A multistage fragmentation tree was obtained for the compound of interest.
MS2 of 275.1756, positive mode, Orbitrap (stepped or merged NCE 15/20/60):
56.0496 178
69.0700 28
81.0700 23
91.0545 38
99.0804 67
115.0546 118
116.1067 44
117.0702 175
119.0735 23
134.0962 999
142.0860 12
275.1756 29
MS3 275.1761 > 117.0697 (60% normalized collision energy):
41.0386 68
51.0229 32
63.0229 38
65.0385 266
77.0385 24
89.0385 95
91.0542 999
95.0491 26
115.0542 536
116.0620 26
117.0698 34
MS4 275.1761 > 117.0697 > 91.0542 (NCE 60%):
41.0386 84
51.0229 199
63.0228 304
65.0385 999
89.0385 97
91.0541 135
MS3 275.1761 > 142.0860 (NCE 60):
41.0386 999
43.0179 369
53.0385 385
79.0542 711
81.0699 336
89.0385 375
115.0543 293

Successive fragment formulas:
C16H23N2O2+ -(C7H14N2O2)-> C9H9+ -(C2H2)-> C7H7+
C16H23N2O2+ -(C9H11N)-> C7H12NO2+
Name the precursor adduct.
[M+H]+
Write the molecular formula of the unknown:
C16H22N2O2
SMILES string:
C1CC1(NC(=O)NCC1CCOCC1)c1ccccc1
